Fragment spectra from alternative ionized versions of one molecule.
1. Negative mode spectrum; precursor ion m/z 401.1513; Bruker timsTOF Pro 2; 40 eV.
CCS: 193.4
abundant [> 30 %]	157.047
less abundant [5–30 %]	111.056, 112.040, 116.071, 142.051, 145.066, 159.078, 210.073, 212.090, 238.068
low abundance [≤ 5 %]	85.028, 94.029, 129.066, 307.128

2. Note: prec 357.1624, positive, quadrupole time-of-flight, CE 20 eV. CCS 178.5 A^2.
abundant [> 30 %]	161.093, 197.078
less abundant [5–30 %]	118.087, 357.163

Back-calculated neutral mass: 356.1531 from 401.1513 as [M+HCOO]-, 356.1551 from 357.1624 as [M+H]+.
FORMULA	C17H22F2N2O4
FRAGMENTS	from the [M+HCOO]- precursor, 212.090 C11H12F2NO-, 159.078 C6H11N2O3-, 157.047 C8H7F2O-, 142.051 C6H8NO3-, 116.071 C5H10NO2-
SMILES	C(=O)(NCC1(CO)COC1)NC1CCCc2cc(OC(F)F)ccc21
